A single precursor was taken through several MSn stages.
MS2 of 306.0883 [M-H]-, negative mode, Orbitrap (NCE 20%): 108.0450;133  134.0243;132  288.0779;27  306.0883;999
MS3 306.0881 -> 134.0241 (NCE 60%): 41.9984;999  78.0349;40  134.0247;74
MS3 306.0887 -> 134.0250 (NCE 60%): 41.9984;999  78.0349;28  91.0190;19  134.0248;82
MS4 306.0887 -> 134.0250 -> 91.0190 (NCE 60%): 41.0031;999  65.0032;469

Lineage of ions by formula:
C17H12N3O3- -(C10H8N2O)-> C7H4NO2- -(CHNO)-> C6H3O-
Molecular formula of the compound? C17H13N3O3
Structure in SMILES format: O=C(Nc1ccccc1O)c1cccc(Oc2cnccn2)c1
